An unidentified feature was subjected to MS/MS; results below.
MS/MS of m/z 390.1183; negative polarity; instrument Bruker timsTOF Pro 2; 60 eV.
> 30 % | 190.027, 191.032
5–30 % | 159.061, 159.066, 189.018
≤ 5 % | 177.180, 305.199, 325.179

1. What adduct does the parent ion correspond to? [M-H]-
2. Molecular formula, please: C20H22FNO4S
3. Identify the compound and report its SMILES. Cc1sc(C(=O)N(CCC(=O)O)C2CCOCC2)cc1-c1ccc(F)cc1
4. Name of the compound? 3-{1-[4-(4-fluorophenyl)-5-methylthiophen-2-yl]-N-(oxan-4-yl)formamido}propanoic acid
